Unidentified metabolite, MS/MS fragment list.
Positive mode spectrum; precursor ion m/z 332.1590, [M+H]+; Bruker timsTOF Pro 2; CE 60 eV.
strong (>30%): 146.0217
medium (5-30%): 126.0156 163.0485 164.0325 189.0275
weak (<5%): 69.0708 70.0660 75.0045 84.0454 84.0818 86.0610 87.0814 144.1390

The [M+H]+ assignment implies a neutral mass of 332.1590 - 1.0073 = 331.1517 Da.
Elemental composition C15H20F3N3O2 (+2.9 ppm, RDBE 6), picked from 43 formulas within 10 ppm.
What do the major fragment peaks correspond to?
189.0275 C7H4F3N2O+, loss of C8H17NO
163.0485 C6H6F3N2+, loss of C9H15NO2
146.0217 C6H3F3N+, loss of C9H18N2O2
86.0610 C4H8NO+, loss of C11H13F3N2O
84.0454 C4H6NO+, loss of C11H15F3N2O
Annotation: CC(C)C1CN(C(=O)Nc2cc(C(F)(F)F)ccn2)CCCO1, C15H20F3N3O2
